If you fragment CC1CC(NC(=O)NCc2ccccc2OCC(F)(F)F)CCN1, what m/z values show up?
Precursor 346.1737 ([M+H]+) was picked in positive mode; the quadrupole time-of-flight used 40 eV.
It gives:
over 30% | 98.0969
5 to 30% | 141.1032; 189.0532; 99.0557; 91.0545; 115.1236
up to 5% | 69.0703; 81.0697
